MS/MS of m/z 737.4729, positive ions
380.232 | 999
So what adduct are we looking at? [2M+Na]+. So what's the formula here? C21H31N3O2. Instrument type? Bruker timsTOF Pro 2. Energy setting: 40 eV. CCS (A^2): 280.7.
